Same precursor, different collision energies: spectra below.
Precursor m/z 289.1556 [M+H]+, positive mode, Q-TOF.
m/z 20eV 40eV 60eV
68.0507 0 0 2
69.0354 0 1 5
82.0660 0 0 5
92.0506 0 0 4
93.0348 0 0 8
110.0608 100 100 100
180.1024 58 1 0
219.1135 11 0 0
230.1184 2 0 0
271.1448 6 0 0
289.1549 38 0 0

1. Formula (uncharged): C16H20N2O3
2. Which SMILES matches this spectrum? Cc1nc(COc2cccc(NC(=O)C(C)C)c2)oc1C
